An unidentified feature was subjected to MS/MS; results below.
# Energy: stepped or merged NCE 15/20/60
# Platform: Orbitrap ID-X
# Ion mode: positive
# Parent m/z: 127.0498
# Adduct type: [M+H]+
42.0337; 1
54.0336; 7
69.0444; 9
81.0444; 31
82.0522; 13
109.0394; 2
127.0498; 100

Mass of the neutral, [M+H]+ basis: 127.0498 - 1.0073 = 126.0425 Da
Formula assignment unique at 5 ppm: C5H6N2O2 (err -3.2 ppm, RDBE 4).
Subformula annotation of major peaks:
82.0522 C4H6N2+, loss of CHO2
81.0444 C4H5N2+, loss of formic acid (or H2O + CO) (CH2O2)
69.0444 C3H5N2+, loss of C2H2O2
Q: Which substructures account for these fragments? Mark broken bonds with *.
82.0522 *Cn1ccnc1
81.0444 *Cn1ccnc1
69.0444 *n1ccnc1
These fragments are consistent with 1-Imidazoleacetic acid, C5H6N2O2 (O=C(O)Cn1ccnc1).
